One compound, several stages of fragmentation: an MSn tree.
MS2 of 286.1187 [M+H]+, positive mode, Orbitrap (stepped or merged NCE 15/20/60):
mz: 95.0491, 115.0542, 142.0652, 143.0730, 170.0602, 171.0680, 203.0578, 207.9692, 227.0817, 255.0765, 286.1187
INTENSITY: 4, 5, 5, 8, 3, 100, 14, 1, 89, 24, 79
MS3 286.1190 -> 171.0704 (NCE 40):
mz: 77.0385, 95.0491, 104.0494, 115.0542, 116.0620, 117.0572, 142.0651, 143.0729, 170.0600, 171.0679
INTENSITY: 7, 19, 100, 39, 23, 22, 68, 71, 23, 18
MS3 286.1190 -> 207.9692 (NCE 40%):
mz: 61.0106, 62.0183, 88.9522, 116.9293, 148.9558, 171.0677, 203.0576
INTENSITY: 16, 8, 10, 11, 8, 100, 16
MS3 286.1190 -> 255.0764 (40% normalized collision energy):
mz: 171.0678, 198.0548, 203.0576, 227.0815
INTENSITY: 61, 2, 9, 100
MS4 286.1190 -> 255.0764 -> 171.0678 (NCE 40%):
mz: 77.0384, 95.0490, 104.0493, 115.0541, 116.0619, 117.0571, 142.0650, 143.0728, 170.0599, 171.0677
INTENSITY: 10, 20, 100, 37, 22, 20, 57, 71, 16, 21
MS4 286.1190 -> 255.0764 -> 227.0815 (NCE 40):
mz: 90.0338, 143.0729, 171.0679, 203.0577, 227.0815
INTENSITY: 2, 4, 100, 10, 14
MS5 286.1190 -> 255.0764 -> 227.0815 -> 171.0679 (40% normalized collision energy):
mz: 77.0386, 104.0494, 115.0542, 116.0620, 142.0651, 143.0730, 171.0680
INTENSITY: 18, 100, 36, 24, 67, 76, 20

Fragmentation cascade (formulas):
C15H16N3O3+ -(CH5N)-> C14H11N2O3+ -(C3H2NO2)-> C11H9NO+
C15H16N3O3+ -(CH5N)-> C14H11N2O3+ -(CO)-> C13H11N2O2+ -(C2H2NO)-> C11H9NO+
Top-ranked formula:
C15H15N3O3
Can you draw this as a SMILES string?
CNC(=O)CNC(=O)c1ccnc(Oc2ccccc2)c1
